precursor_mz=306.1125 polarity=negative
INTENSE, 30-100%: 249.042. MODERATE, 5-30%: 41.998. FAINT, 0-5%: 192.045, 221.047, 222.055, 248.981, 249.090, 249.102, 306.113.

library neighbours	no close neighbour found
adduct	[M-H]-
formula	C19H17NO3
rdbe	12
class	Phenanthrenes and derivatives / Phenanthraquinones
smiles	CC(C)(C)C(=O)Nc1ccc2c(c1)C(=O)C(=O)c1ccccc1-2
instrument	Orbitrap ID-X
collision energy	45% (normalized)
